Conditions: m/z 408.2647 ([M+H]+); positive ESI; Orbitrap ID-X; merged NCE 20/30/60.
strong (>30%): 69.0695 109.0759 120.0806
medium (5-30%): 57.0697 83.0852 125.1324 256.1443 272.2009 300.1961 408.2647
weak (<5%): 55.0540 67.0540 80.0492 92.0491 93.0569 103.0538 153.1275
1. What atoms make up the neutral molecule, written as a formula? C25H33N3O2
2. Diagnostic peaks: 120.0806 = phenylalanine immonium; 57.0697 = butyl cation
3. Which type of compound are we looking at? Organic acids and derivatives > Carboxylic acids and derivatives
4. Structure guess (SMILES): CC(C)C1CCC(C(=O)NC(Cc2ccccc2)C(=O)NCc2cccnc2)CC1
